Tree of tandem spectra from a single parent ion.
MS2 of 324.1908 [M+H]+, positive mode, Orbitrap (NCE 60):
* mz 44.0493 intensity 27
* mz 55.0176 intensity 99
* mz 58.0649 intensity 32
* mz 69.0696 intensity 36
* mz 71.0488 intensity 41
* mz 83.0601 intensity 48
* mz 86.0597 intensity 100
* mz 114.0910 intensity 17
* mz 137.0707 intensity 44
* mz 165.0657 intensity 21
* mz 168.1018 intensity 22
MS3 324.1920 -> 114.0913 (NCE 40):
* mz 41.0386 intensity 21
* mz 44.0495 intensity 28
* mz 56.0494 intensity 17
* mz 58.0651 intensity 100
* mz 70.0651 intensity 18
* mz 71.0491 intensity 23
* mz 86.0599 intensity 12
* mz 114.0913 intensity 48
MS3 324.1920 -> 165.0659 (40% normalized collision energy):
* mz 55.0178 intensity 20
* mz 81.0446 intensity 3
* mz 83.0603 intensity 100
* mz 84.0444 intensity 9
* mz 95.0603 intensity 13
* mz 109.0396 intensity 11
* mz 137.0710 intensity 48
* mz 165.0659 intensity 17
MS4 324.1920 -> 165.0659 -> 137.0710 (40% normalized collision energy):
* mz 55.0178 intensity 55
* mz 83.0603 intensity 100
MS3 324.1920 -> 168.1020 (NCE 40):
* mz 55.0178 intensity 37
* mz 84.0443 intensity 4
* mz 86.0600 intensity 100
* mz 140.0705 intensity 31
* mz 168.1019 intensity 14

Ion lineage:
C16H26N3O4+ -(C10H14N2O3)-> C6H12NO+
C16H26N3O4+ -(C8H17NO2)-> C8H9N2O2+ -(CO)-> C7H9N2O+
C16H26N3O4+ -(C7H12N2O2)-> C9H14NO2+
FORMULA	C16H25N3O4
SMILES	O=C(CCc1nc(C2CCCC2)no1)N1CCOCC1CCO
